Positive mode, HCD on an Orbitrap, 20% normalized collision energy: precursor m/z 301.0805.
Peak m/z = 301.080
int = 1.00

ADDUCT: [M+H]+
CANDIDATE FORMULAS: C16H13FN2OS (-0.1 ppm), C14H15F2O3P (+1.8 ppm), C12H16ClF3O3 (-2.6 ppm), C8H17N2O8P (+3.2 ppm), C13H14F2N2O2S (-3.9 ppm); 25 CHNOPSFCl formulas within 5 ppm
FORMULA: C16H13FN2OS
RDBE: 11
